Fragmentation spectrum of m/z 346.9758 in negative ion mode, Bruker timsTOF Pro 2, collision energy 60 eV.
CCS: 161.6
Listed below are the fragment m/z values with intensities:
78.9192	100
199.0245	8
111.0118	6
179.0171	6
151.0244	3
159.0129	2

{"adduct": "[M-H]-", "formula": "C11H8BrF3N4O", "fragments": "78.9192 Br-", "diagnostic_ions": "78.9192 = bromide", "name": "N-[4-bromo-3-(trifluoromethyl)phenyl]-2-(1H-1,2,3-triazol-1-yl)acetamide", "smiles": "O=C(Cn1ccnn1)Nc1ccc(Br)c(C(F)(F)F)c1"}
